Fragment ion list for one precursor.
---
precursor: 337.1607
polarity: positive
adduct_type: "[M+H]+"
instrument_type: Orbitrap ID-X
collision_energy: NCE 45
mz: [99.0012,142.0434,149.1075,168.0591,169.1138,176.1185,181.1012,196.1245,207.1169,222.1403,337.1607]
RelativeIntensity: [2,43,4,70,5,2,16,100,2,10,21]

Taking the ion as [M+H]+, the neutral mass is 337.1607 - 1.0073 = 336.1534 Da.
Tolerance 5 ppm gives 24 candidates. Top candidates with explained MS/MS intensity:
C9H20F4N6O3 +0.4 ppm, 95%
C15H21FN6S +0.5 ppm, 100%
C19H22F2O3 -0.8 ppm, 94%
C12H22F2N6OS -2.9 ppm, 100%
Parsimony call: C15H21FN6S (+0.5 ppm, RDBE 8) beats C12H22F2N6OS, which covers the fragments equally but needs more heteroatom kinds.
Subformula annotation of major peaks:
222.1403 C12H17FN3+, loss of C3H5N3S
196.1245 C10H15FN3+, loss of C5H7N3S
168.0591 C7H10N3S+, loss of C8H12FN3
142.0434 C5H8N3S+, loss of C10H14FN3
Structural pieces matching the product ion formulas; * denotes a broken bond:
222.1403 *CCN(CC*)c1ncnc(C(C)(C)C)c1F
168.0591 *CCN(CC*)c1nnc(C)s1
Pretty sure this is 4-Tert-butyl-5-fluoro-6-(4-(5-methyl-1,3,4-thiadiazol-2-yl)piperazin-1-yl)pyrimidine, C15H21FN6S, SMILES Cc1nnc(N2CCN(c3ncnc(C(C)(C)C)c3F)CC2)s1.
